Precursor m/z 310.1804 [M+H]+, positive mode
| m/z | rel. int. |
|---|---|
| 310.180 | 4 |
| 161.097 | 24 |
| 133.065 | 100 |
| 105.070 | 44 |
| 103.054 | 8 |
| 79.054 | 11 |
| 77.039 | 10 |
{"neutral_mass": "309.1729", "candidate_formulas": "C20H23NO2 (+0.8 ppm), C13H23N7S (-1.4 ppm), C10H21F2N7O2 (+2.1 ppm), C14H29Cl2N3 (-2.4 ppm); 22 CHNOPSFCl formulas within 10 ppm", "formula": "C20H23NO2", "smiles": "CCOc1cccc(C2CC2NC(=O)c2ccc(C)c(C)c2)c1", "name": "N-[2-(3-ethoxyphenyl)cyclopropyl]-3,4-dimethylbenzamide", "instrument": "Bruker timsTOF Pro 2", "collision_energy": "20/40/60 eV combined", "ccs": "182.1"}
